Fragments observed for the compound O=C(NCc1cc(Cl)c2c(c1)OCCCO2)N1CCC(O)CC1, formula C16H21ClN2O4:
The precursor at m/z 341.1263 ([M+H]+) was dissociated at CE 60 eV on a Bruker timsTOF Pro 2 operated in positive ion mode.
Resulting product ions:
{"data": [[77.040, 17], [84.082, 10], [111.000, 10], [113.016, 8], [115.055, 8], [138.995, 12], [157.006, 38], [169.006, 100]]}
CCS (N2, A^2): 184.0
